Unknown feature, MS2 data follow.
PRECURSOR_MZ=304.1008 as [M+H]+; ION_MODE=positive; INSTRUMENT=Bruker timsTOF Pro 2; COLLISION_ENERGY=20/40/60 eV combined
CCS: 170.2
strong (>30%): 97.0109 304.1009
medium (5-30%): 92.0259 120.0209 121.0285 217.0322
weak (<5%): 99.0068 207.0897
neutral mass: 303.0929
precursor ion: C16H18NO3S+
fragments: 120.0209 C7H4O2+, 97.0109 C5H5S+, 92.0259 C6H4O+
formula: C16H17NO3S
rdbe: 9
groups: amide; alcohol; benzene ring; pyrrolidine; thiophene
smiles: c1ccc(OCc2cccs2)cc1C(=O)N1CCC(O)C1
